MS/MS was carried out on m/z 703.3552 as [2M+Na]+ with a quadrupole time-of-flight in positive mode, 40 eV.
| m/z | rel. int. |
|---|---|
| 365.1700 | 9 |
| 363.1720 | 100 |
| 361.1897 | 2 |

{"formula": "C17H28N2O3S"}
